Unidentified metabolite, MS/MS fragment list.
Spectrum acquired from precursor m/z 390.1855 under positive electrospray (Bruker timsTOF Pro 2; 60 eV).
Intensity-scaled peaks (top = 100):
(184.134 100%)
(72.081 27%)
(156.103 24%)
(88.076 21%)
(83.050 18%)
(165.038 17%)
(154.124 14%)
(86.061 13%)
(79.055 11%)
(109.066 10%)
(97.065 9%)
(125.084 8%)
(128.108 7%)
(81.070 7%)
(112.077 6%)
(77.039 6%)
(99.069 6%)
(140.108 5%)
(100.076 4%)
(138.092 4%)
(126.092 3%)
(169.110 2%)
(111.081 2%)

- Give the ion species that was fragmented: [M+H]+
- Neutral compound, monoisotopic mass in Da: 389.1773
- Molecular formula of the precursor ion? C20H28N3O3S+
- Give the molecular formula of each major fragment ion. 184.134 C10H18NO2+; 156.103 C8H14NO2+; 88.076 C4H10NO+; 83.050 C5H7O+; 72.081 C4H10N+
- Peak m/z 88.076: C4H10NO+
- Which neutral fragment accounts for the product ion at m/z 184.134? C10H10N2OS
- Give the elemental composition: C20H27N3O3S
- how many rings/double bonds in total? 9
- Anyone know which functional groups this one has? tertiary amine; thiophene
- Structural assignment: C1CCCc2sc(-c3nnc(CN4CCOCC5(CCOCC5)C4)o3)cc21
